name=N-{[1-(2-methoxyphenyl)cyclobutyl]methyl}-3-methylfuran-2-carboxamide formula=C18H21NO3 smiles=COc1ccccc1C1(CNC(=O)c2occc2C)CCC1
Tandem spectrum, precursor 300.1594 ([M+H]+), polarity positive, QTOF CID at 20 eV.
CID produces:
- 300.1597:20
- 192.1021:8
- 175.1122:64
- 126.0553:24
- 121.0652:100
- 109.0287:13
- 91.0544:4
- 67.0541:3
CCS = 166.7
